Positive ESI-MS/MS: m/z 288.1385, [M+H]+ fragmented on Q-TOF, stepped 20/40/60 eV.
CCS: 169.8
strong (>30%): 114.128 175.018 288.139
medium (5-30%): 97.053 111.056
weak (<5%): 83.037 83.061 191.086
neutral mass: 287.1304
formula: C12H21N3O3S
fragments: 175.018 C5H7N2O3S+; 114.128 C7H16N+; 111.056 C5H7N2O+; 97.053 C5H7NO+; 83.061 C4H7N2+
rdbe: 4
smiles: CCC1CCN(S(=O)(=O)NCc2ocnc2C)CC1
